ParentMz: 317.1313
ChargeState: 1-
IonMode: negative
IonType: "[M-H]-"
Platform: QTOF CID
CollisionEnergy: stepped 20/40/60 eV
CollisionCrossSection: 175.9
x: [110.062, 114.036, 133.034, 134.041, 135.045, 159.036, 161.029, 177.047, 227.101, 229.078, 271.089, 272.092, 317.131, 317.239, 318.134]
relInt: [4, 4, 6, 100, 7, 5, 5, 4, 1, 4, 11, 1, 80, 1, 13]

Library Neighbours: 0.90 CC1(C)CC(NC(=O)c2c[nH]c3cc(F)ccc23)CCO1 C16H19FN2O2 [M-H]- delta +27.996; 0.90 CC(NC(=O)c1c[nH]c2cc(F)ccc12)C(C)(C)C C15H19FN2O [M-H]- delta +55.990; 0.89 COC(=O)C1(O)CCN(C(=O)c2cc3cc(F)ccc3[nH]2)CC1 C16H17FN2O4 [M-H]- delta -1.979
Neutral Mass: 318.1380
Formula: C17H19FN2O3
Precursor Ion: C17H18FN2O3-
Fragments: 271.089 C15H12FN2O2-; 229.078 C13H10FN2O-; 177.047 C9H6FN2O-; 161.029 C9H4FNO-; 159.036 C9H4FN2-; 134.041 C8H5FN-; 133.034 C8H4FN-
Smiles: CCOC(=O)CC1CCCN1C(=O)c1c[nH]c2cc(F)ccc12
Name: ethyl 2-[1-(6-fluoro-1H-indole-3-carbonyl)pyrrolidin-2-yl]acetate
